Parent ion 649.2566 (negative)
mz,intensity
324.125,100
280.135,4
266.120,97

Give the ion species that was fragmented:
[2M-H]-
What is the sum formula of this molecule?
C19H19NO4
Annotated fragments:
324.125 C19H18NO4-, 280.135 C18H18NO2-, 266.120 C17H16NO2-
rdbe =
11
Structure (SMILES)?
CC1Cc2ccccc2CN1C(=O)c1cccc(OCC(=O)O)c1
Which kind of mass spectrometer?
Bruker timsTOF Pro 2
Which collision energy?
stepped 20/40/60 eV
Collision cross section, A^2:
243.6
